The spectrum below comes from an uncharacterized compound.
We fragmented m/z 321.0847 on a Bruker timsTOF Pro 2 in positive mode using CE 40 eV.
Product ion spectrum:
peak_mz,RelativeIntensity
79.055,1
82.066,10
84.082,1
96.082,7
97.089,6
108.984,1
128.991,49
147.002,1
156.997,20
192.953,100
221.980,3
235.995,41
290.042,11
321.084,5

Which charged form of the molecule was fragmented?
[M+H]+
What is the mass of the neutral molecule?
320.0762
Formula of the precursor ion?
C13H19ClFN2O2S+
Assign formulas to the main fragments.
290.042 C12H14ClFNO2S+; 235.995 C8H8ClFNO2S+; 192.953 C6H3ClFO2S+; 128.991 C6H3ClF+; 97.089 C6H11N+; 96.082 C6H10N+; 82.066 C5H8N+
m/z 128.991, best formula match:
C6H3ClF+
NEUTRAL_LOSSES:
CH5N (methylamine) to 290.042
What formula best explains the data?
C13H18ClFN2O2S
RDBE:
5
What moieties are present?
secondary amine; sulfonamide; benzene ring; piperidine; aryl fluoride; aryl chloride
Elucidated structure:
CNCC1CCCN(S(=O)(=O)c2ccc(F)c(Cl)c2)C1
Known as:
{[1-(3-chloro-4-fluorobenzenesulfonyl)piperidin-3-yl]methyl}(methyl)amine
